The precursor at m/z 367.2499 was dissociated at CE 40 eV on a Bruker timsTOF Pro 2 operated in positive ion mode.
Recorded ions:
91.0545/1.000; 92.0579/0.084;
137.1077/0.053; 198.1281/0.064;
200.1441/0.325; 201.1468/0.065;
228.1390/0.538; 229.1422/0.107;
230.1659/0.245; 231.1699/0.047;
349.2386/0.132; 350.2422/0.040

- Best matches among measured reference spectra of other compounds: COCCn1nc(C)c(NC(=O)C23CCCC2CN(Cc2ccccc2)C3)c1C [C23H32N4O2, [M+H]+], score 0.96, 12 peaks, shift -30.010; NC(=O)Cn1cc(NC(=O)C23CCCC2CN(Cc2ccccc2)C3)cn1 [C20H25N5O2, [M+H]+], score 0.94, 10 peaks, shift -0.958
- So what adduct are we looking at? [M+H]+
- Neutral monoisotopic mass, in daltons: 366.2420
- Formula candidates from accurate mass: C22H30N4O (+1.8 ppm), C21H35ClN2O (-3.2 ppm), C17H30F4N4 (+5.4 ppm), C19H36F2O2S (+6.0 ppm), C19H40ClO2P (-7.7 ppm); 27 CHNOPSFCl formulas within 10 ppm
- Elemental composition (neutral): C22H30N4O
- Peak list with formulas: 349.2386 C22H29N4+; 230.1659 C14H20N3+; 228.1390 C15H18NO+; 200.1441 C14H18N+; 91.0545 C7H7+
- Library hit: (3aS,6aS)-2-benzyl-N-(1-ethyl-3,5-dimethyl-1H-pyrazol-4-yl)-octahydrocyclopenta[c]pyrrole-3a-carboxamide
- Predicted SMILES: CCn1nc(C)c(NC(=O)C23CCCC2CN(Cc2ccccc2)C3)c1C
